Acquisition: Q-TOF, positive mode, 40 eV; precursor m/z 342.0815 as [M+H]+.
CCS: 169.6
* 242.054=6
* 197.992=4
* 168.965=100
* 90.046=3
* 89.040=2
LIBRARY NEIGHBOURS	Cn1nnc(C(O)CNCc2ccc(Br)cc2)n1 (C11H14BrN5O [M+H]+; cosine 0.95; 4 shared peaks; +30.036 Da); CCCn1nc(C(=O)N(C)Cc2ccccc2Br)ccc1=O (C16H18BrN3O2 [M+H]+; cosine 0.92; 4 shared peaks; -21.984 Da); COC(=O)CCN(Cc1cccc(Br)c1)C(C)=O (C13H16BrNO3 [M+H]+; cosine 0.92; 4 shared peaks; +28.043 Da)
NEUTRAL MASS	341.0739
FORMULA	C14H20BrN3O2
FRAGMENTS	242.054 C11H17BrN+, 197.992 C8H9BrN+, 168.965 C7H6Br+
NAME	N-[(2-bromophenyl)methyl]-2-(carbamoylamino)-N-(2-methylpropyl)acetamide
SMILES	CC(C)CN(Cc1ccccc1Br)C(=O)CNC(N)=O
